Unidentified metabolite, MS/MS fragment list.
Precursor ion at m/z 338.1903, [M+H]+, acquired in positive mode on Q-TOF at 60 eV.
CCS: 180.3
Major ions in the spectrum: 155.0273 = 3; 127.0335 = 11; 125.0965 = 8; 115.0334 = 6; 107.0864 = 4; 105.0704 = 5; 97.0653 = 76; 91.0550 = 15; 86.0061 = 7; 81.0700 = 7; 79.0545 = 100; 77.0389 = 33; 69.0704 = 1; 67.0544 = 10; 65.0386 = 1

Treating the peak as [M+H]+ leaves a neutral of 338.1903 - 1.0073 = 337.1830 Da.
Elemental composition C17H27N3O2S (+1.9 ppm, RDBE 6), picked from 29 formulas within 10 ppm.
Assign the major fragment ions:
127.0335 C5H7N2S+, loss of C12H21NO2
125.0965 C8H13O+, loss of C9H15N3OS
97.0653 C6H9O+, loss of C11H19N3OS
91.0550 C7H7+, loss of C10H21N3O2S
79.0545 C6H7+, loss of C11H21N3O2S
77.0389 C6H5+, loss of C11H23N3O2S
67.0544 C5H7+, loss of C12H21N3O2S
Suggested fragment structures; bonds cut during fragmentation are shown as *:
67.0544 *C1(*)CCCC1
This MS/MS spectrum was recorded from CCOC1CC(N(C)CC(=O)N(C)c2nccs2)C12CCCC2, which has the formula C17H27N3O2S.
